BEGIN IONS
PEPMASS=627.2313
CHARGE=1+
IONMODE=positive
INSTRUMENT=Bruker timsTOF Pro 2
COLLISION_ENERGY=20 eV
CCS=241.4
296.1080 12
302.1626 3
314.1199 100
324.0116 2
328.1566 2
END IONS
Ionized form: [2M+H]+. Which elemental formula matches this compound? C18H16FNO3. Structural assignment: c1cc(F)ccc1C1CC1C(=O)NCc1cccc(C(=O)O)c1.
